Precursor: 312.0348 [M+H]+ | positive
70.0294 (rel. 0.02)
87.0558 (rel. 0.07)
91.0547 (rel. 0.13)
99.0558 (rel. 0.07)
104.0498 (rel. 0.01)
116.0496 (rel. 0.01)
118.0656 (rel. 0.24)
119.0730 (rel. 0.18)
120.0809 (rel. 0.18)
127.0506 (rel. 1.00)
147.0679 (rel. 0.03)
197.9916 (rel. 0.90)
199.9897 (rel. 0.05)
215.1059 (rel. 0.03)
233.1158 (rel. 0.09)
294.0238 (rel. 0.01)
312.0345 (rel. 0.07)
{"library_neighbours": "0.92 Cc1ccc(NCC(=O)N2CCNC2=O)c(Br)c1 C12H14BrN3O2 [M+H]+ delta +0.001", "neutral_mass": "311.0269", "formula": "C12H14BrN3O2", "fragments": "233.1158 C12H15N3O2+; 197.9916 C8H9BrN+; 127.0506 C5H7N2O2+; 120.0809 C8H10N+; 119.0730 C8H9N+; 118.0656 C8H8N+; 99.0558 C4H7N2O+; 91.0547 C7H7+", "groups": "amide; imide; aniline nitrogen; urea; benzene ring; aryl bromide", "smiles": "Cc1ccc(Br)c(NCC(=O)N2CCNC2=O)c1", "instrument": "Bruker timsTOF Pro 2", "collision_energy": "stepped 20/40/60 eV", "ccs": "161.4"}
